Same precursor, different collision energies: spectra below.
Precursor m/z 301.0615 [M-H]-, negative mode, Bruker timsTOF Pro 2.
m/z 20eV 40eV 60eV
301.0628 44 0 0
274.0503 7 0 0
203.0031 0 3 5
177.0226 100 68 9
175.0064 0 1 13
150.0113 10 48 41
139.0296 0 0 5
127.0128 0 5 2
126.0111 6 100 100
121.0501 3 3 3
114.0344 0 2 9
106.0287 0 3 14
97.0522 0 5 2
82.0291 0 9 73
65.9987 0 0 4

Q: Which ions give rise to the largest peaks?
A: 177.0226 C9H6ClN2-; 175.0064 C9H4ClN2-
Q: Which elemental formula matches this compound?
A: C13H11ClN6O
Q: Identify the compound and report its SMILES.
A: c1nc(NC(=O)c2cnn(-c3ccc(Cl)cc3)c2)nn1C
